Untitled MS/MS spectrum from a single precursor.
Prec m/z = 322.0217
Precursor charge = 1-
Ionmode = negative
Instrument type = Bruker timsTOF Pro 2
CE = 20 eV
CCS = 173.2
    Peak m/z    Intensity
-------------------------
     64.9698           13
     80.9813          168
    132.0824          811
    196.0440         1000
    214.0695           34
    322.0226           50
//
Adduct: [M-H]-
Formula: C14H13NO4S2
Smiles: CC1Cc2ccccc2N1S(=O)(=O)c1cc(C(=O)O)cs1
